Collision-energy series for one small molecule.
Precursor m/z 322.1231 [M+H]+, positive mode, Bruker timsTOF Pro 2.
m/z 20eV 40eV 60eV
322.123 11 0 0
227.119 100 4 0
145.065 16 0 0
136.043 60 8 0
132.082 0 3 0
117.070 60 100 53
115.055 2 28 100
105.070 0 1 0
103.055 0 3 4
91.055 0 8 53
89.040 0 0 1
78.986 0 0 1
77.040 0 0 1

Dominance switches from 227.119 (C14H15N2O+) to 115.055 (C9H7+) across the collision energy range.
Exercise: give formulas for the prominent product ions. 227.119 C14H15N2O+; 136.043 C4H10NO2S+; 117.070 C9H9+; 115.055 C9H7+; 91.055 C7H7+
Suggest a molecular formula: C15H19N3O3S
Structure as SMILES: CC(C)(NS(C)(=O)=O)c1noc(C2(c3ccccc3)CC2)n1
